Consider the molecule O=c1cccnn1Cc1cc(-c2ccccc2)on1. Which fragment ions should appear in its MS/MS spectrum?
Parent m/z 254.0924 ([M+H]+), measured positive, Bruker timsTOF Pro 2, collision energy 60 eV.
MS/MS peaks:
  77.039 (100) (C6H5+)
  81.046 (10) (C4H5N2+)
  102.047 (2)
  103.055 (14)
  105.034 (16)
  109.040 (3) (C5H5N2O+)
Ion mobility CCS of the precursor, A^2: 154.1
